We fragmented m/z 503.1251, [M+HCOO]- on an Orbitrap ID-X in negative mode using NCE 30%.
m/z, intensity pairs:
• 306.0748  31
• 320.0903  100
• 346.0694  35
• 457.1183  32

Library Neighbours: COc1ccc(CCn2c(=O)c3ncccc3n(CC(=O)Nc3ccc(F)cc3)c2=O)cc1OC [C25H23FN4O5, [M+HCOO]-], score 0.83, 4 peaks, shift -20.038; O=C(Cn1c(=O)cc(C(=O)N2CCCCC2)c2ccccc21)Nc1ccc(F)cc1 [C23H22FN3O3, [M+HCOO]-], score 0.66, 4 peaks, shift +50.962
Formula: C26H19FN2O5
Fragments: 457.1183 C26H18FN2O5-
Rdbe: 18
Smiles: O=C(Cn1cc(C(=O)c2ccccc2)c(=O)c2cc3c(cc21)OCCO3)Nc1ccc(F)cc1
